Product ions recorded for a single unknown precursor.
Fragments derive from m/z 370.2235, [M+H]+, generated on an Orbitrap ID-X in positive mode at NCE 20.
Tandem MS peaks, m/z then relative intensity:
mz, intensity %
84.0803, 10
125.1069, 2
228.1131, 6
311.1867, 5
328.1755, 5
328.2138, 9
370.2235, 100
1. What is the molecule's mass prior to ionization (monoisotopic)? 369.2165
2. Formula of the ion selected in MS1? C20H28N5O2+
3. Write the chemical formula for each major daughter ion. 328.2138 C18H26N5O+; 328.1755 C17H22N5O2+; 311.1867 C18H23N4O+; 228.1131 C13H14N3O+; 84.0803 C5H10N+
4. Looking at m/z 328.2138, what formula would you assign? C18H26N5O+
5. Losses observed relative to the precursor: C2H2O (ketene) to 328.2138, C3H6 (propene) to 328.1755
6. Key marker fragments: 84.0803 = tetrahydropyridinium (piperidine type)
7. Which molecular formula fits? C20H27N5O2
8. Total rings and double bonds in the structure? 10
9. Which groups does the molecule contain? amide, pyridine, piperidine, pyrazole
10. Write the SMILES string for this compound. CC(=O)NC1CCCN(C(=O)c2cc(C3CC3)nc3c2cnn3C(C)C)C1
